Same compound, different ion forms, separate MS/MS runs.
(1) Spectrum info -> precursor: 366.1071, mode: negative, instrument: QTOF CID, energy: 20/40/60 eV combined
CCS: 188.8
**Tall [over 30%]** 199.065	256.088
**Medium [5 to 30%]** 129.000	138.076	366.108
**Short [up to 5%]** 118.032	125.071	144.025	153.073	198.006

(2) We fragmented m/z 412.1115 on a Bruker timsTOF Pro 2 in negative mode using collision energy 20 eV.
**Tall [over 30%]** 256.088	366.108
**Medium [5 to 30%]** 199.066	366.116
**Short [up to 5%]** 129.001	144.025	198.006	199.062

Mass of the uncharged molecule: 367.1144 from 366.1071 as [M-H]-; 367.1133 from 412.1115 as [M+HCOO]-.
FORMULA: C15H21N5O2S2
FRAGMENTS: from the [M+HCOO]- precursor, 366.108 C15H20N5O2S2-, 256.088 C9H14N5O2S-, 199.066 C7H11N4OS-
SMILES: Cn1c(SCC(=O)NCCc2cccs2)nnc1N1CCOCC1
